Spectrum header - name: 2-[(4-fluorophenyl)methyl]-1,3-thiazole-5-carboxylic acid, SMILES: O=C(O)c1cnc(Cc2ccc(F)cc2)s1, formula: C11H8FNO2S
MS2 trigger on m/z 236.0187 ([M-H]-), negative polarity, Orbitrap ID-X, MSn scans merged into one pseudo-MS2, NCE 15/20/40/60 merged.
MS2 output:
dominant (> 30 %) | 56.9802 192.0283 [C10H7FNS-]
intermediate (5–30 %) | 134.0411
minor (≤ 5 %) | 236.0180 [C11H7FNO2S-]
